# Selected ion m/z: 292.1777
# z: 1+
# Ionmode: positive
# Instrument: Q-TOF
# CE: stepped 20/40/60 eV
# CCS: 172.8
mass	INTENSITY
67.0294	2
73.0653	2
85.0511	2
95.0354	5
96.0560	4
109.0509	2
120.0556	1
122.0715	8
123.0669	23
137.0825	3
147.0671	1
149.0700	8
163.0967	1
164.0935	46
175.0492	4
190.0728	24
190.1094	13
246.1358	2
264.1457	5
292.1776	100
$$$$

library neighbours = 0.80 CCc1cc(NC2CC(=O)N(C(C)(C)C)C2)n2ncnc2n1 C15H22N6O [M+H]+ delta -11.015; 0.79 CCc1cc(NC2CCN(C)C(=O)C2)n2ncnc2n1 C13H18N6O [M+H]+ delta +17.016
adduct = [M+H]+
candidate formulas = C14H21N5O2 (+3.1 ppm), C9H21F4N5O (+7.6 ppm), C13H25NO6 (+7.7 ppm); 10 CHNOPSFCl formulas within 10 ppm
formula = C14H21N5O2
fragments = 264.1457 C12H18N5O2+, 190.1094 C9H12N5+, 164.0935 C7H10N5+
rdbe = 7
smiles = CCOC(=O)C(C)C(C)Nc1cc(CC)nc2ncnn12
